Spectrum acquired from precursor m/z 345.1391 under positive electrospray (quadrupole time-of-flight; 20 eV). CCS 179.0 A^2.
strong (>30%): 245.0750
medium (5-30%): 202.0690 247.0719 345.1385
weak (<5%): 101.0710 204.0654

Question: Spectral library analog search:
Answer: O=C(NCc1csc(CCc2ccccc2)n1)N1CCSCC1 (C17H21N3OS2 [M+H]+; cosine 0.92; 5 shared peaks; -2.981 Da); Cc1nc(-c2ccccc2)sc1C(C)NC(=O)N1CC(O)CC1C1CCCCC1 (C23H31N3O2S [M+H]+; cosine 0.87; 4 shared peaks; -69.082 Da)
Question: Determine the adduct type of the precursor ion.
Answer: [M+H]+
Question: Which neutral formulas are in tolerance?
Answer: C17H20N4O2S (+3.3 ppm), C10H21FN4O8 (-7.3 ppm), C14H21F5N2S (-8.0 ppm), C22H20N2S (-8.4 ppm); 69 CHNOPSFCl formulas within 10 ppm
Question: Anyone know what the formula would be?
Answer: C17H20N4O2S
Question: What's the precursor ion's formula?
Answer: C17H21N4O2S+
Question: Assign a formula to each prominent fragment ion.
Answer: 245.0750 C13H13N2OS+, 202.0690 C12H12NS+
Question: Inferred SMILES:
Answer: O=C1CN(C(=O)NCc2csc(CCc3ccccc3)n2)CCN1
